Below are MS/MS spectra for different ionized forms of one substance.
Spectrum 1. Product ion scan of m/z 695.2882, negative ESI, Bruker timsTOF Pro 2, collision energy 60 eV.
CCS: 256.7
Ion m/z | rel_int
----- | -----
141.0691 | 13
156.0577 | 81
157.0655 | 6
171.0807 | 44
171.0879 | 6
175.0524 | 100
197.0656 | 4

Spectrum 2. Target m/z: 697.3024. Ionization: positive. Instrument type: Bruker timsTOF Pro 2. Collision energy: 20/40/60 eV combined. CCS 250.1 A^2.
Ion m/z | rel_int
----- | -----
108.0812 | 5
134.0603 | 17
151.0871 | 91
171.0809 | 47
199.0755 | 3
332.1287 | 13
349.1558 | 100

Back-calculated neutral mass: 348.1477 from 695.2882 as [2M-H]-, 348.1476 from 697.3024 as [2M+H]+.
Composition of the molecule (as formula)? C21H20N2O3
Fragment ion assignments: from the [2M-H]- precursor, 175.0524 C9H7N2O2-; 171.0807 C12H11O-; 157.0655 C11H9O-; 141.0691 C11H9-
SMILES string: COc1ccc2cccc(CC(=O)Nc3ccc(C(N)=O)c(C)c3)c2c1
